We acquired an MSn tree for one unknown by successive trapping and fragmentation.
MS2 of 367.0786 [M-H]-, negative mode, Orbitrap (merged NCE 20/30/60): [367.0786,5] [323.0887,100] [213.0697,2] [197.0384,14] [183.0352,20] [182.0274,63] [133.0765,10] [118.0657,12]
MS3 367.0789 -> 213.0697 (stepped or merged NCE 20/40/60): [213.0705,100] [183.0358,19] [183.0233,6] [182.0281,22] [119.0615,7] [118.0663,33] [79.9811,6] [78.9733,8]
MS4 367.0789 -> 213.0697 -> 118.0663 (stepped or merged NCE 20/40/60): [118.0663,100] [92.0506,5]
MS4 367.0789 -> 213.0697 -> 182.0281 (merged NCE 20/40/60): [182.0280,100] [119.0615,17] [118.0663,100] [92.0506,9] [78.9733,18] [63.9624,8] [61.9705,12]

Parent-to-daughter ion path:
C16H19N2O4S2- -(C7H6O2S)-> C9H13N2O2S- -(CH5N)-> C8H8NO2S-
{"formula": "C16H20N2O4S2", "smiles": "Cc1sc(C(=O)O)cc1CN(C)C(C)c1ccc(S(N)(=O)=O)cc1"}
